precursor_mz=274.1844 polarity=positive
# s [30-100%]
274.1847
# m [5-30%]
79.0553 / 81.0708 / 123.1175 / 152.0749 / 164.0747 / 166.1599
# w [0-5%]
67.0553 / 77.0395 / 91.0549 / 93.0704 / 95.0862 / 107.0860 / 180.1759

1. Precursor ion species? [M+H]+
2. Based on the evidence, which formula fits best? C14H27NO2S
3. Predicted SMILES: CCS(=O)(=O)CCN(C)CC1C(C)=CCCC1C
4. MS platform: Bruker timsTOF Pro 2
5. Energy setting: 20/40/60 eV combined
